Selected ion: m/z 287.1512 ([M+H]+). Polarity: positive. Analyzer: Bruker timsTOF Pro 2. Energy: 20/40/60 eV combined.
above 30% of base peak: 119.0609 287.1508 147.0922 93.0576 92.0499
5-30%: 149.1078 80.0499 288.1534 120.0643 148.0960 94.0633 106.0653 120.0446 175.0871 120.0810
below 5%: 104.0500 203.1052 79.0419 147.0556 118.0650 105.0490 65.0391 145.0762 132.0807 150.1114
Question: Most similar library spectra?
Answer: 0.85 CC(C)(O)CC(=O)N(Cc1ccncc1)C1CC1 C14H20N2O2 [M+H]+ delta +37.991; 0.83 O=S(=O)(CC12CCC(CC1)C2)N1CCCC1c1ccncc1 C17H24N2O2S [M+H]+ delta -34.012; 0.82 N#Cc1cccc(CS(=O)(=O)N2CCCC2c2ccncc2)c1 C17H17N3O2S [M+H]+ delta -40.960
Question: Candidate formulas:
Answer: C15H18N4O2 (+3.3 ppm), C12H22ClF3N2 (+5.5 ppm), C14H22O6 (+8.0 ppm); 22 CHNOPSFCl formulas within 10 ppm
Question: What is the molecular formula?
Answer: C15H18N4O2
Question: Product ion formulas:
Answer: 149.1078 C9H13N2+, 147.0922 C9H11N2+, 119.0609 C7H7N2+, 93.0576 C6H7N+, 92.0499 C6H6N+
Question: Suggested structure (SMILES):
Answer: Cc1noc(C)c1NC(=O)N(Cc1ccncc1)C1CC1
